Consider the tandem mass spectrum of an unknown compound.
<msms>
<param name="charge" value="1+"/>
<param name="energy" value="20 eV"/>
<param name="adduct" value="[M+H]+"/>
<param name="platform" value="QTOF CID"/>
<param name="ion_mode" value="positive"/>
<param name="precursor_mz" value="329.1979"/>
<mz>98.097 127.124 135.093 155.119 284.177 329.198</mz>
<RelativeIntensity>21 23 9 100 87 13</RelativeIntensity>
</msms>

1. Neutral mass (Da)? 328.1899
2. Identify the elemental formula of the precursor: C18H25N4O2+
3. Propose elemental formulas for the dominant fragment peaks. 284.177 C17H22N3O+, 155.119 C8H15N2O+, 135.093 C8H11N2+, 127.124 C7H15N2+, 98.097 C6H12N+
4. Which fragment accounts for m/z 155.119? C8H15N2O+
5. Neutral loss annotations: CH3NO (formamide (or NH3 + CO)) to 284.177
6. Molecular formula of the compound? C18H24N4O2
7. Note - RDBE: 9
8. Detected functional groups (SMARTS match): amide; tertiary amine; benzene ring; piperidine
9. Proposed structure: Cc1ccccc1Cc1nnc(CN2CCCCC2(C)C(N)=O)o1
10. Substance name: 2-methyl-1-({5-[(2-methylphenyl)methyl]-1,3,4-oxadiazol-2-yl}methyl)piperidine-2-carboxamide
